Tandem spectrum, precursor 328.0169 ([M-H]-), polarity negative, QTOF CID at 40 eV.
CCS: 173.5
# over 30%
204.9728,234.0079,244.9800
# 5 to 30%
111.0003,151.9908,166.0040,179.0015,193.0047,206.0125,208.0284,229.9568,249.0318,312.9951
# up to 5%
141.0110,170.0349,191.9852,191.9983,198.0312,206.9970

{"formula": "C12H12ClN3O4S", "rdbe": "8", "groups": "methoxy, sulfonamide, benzene ring, pyrimidine, aryl chloride", "smiles": "COc1cnc(NS(=O)(=O)c2ccc(OC)c(Cl)c2)nc1"}
